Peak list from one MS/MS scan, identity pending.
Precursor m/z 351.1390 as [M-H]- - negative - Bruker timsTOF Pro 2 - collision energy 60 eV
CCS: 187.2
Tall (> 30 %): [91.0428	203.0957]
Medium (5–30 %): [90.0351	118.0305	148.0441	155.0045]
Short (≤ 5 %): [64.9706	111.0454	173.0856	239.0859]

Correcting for [M-H]-, the parent compound comes out at 351.1390 + 1.0073 = 352.1463 Da.
Q: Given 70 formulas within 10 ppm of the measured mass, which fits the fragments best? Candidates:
C16H22FN4O2P -0.5 ppm, 99%
C17H24N2O4S +1.7 ppm, 100%
C11H25N6O3PS +4.6 ppm, 100%
Fragment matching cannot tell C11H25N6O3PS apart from C17H24N2O4S; the correct formula is C17H24N2O4S (+1.7 ppm, RDBE 7).
Product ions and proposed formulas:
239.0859 C11H15N2O2S-, loss of C6H8O2
203.0957 C12H13NO2-, loss of C5H10NO2S
155.0045 C6H5NO2S-, loss of C11H18NO2
148.0441 C5H10NO2S-, loss of C12H13NO2
118.0305 C7H4NO-, loss of C10H19NO3S
91.0428 C6H5N-, loss of C11H18NO4S
90.0351 C6H4N-, loss of C11H19NO4S
Matched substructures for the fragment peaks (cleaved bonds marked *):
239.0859 *Nc1cccc(S(=O)(=O)N2CCCCC2)c1
203.0957 *c1cccc(NC(=O)C2CCOCC2)c1
155.0045 *Nc1cccc(S(*)(=O)=O)c1
148.0441 *S(=O)(=O)N1CCCCC1
With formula C17H24N2O4S, the structure that explains the spectrum is O=C(Nc1cccc(S(=O)(=O)N2CCCCC2)c1)C1CCOCC1.
